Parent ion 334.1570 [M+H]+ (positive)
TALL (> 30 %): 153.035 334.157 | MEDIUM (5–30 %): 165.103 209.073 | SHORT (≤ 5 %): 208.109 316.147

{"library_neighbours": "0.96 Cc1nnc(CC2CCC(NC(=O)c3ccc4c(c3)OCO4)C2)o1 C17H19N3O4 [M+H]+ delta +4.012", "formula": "C17H20FN3O3", "fragments": "153.035 C8H6FO2+", "groups": "amide, methoxy, benzene ring, aryl fluoride", "smiles": "COc1ccc(C(=O)NC2CCC(Cc3nnc(C)o3)C2)c(F)c1", "instrument": "Bruker timsTOF Pro 2", "collision_energy": "20 eV", "ccs": "173.7"}
